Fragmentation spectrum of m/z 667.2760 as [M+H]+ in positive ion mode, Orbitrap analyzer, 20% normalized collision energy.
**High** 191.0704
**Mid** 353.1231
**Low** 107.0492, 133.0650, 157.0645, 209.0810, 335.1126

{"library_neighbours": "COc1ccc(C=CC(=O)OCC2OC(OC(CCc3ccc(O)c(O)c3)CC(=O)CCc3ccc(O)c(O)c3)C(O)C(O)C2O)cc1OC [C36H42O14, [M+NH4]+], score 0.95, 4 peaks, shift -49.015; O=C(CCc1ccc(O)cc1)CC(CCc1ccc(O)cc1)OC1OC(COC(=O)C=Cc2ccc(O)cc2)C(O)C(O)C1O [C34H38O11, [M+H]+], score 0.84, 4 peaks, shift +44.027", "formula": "C36H42O12", "fragments": "353.1231 C17H21O8+; 335.1126 C17H19O7+; 191.0704 C11H11O3+", "groups": "ester, ketone, phenol, alcohol, methoxy, glycoside, benzene ring", "smiles": "COc1ccc(C=CC(=O)OCC2OC(OC(CCc3ccc(O)cc3)CC(=O)CCc3ccc(O)cc3)C(O)C(O)C2O)cc1OC"}
